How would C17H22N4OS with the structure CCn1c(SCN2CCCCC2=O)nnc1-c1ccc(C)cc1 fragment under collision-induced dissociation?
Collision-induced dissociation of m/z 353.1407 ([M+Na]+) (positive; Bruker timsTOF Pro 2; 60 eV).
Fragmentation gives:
84.0807 100 C5H10N+
103.0538 17
117.0582 19
118.0670 16 C5H12NS+
119.0730 31
125.0156 32
130.0656 53
153.0344 28
Collision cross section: 190.4
